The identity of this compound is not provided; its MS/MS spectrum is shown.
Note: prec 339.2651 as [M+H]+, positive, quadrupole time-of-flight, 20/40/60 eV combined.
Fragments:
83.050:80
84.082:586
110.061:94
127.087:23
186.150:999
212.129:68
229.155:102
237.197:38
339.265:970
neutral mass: 338.2569
precursor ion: C19H35N2O3+
fragments: 237.197 C14H25N2O+, 229.155 C11H21N2O3+, 212.129 C11H18NO3+, 186.150 C10H20NO2+, 110.061 C6H8NO+, 84.082 C5H10N+, 83.050 C5H7O+
diagnostic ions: 84.082 = tetrahydropyridinium (piperidine type)
formula: C19H34N2O3
rdbe: 4
groups: urea; piperidine
smiles: CCC1CCCCC1NC(=O)N1CCC(OCC2CCOC2)CC1
